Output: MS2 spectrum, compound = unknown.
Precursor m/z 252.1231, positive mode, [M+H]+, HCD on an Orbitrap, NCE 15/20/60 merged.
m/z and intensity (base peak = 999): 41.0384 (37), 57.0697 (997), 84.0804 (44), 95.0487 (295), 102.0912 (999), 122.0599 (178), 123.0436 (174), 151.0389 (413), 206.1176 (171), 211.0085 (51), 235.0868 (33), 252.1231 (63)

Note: [M+H]+ assumed; M = 252.1231 - 1.0073 = 251.1158 Da.
Mass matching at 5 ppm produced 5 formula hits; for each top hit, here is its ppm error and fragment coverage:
C13H17NO4 +0.3 ppm, 98%
C11H19F2NOS +1.1 ppm, 82%
C7H18N5O3P +4.4 ppm, 82%
C13H17NO4 explains the most fragment signal, so it is taken as the formula (+0.3 ppm, 6 rings plus double bonds).
Major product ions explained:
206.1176 C12H16NO2+, loss of formic acid (or H2O + CO) (CH2O2)
151.0389 C8H7O3+, loss of C5H11NO
123.0436 C7H7O2+, loss of C6H11NO2
122.0599 C7H8NO+, loss of C6H10O3
102.0912 C5H12NO+, loss of C8H6O3
95.0487 C6H7O+, loss of C7H11NO3
84.0804 C5H10N+, loss of C8H8O4
57.0697 C4H9+, loss of C9H9NO4; butyl cation
41.0384 C3H5+, loss of C10H13NO4
Substructures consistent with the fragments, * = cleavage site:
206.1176 *C(NC(=O)C(C)(C)C)c1ccc(O)cc1
151.0389 *C(C(=O)O)c1ccc(O)cc1
122.0599 *NC(*)c1ccc(O)cc1
102.0912 *NC(=O)C(C)(C)C
All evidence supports C13H17NO4 with the connectivity CC(C)(C)C(=O)NC(C(=O)O)c1ccc(O)cc1.
